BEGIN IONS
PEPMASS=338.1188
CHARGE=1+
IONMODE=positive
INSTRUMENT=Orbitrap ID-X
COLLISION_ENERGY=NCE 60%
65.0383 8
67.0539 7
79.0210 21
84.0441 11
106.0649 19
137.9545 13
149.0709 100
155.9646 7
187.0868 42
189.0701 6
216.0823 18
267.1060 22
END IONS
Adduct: [M+H-H2O]+
Neutral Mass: 355.1220
Formula: C20H18FNO4
Fragments: 267.1060 C17H14FNO+; 216.0823 C13H11FNO+; 84.0441 C4H6NO+
Class: Biphenyls and derivatives
Groups: carboxylic acid; amide; methoxy; benzene ring; aryl fluoride
Smiles: COc1cccc(-c2ccc(NC(=O)C3=C(C(=O)O)CCC3)c(F)c2)c1
Name: Vidofludimus
